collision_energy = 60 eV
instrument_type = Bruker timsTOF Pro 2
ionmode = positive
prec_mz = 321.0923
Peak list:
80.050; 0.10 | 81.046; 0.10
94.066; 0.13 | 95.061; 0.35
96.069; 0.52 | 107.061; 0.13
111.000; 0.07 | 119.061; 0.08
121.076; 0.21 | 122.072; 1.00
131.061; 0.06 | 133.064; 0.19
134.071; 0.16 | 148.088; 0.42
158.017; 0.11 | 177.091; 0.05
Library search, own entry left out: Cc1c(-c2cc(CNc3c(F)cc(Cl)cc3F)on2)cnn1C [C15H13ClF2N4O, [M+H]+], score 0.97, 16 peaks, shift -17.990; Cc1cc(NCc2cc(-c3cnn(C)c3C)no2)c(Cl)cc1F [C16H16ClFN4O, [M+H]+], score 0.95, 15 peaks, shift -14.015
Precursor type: [M+H]+
What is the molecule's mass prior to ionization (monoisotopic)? 320.0840
What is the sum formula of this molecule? C15H14ClFN4O
For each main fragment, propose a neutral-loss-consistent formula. 158.017 C7H6ClFN+, 134.071 C7H8N3+, 96.069 C5H8N2+
Annotated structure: Cc1c(-c2cc(CNc3c(F)cccc3Cl)on2)cnn1C
